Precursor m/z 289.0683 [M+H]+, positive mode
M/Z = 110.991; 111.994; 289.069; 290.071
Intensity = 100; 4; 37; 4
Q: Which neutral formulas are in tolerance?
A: C11H16N2O3S2 (+2.7 ppm), C6H17ClN6OS2 (+5.7 ppm), C11H10F6O2 (+8.8 ppm); 54 CHNOPSFCl formulas within 10 ppm
Q: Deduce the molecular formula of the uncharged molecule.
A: C11H16N2O3S2
Q: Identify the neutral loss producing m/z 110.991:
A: C6H14N2O2S
Q: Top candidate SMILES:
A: c1sccc1C(=O)N1CCN(S(C)(=O)=O)C(C)C1
Q: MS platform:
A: Bruker timsTOF Pro 2
Q: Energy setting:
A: 20 eV
Q: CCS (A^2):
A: 156.9
